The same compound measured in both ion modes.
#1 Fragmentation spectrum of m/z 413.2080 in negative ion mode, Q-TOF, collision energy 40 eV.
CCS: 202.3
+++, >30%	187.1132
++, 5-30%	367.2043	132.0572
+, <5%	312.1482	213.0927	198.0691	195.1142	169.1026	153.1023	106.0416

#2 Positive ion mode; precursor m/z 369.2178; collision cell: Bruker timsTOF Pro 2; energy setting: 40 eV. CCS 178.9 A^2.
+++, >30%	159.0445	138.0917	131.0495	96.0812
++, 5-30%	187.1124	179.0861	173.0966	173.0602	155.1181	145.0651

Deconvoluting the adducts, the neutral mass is 368.2098 from 413.2080 as [M+HCOO]-, 368.2105 from 369.2178 as [M+H]+.
{"formula": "C22H28N2O3", "fragments": "from the [M+H]+ precursor, 159.0445 C10H7O2+; 155.1181 C8H15N2O+; 138.0917 C8H12NO+; 131.0495 C9H7O+; 96.0812 C6H10N+", "smiles": "Cc1noc(C)c1C(C)CNC(=O)C1CC12CC(C)(C)Oc1ccccc12"}
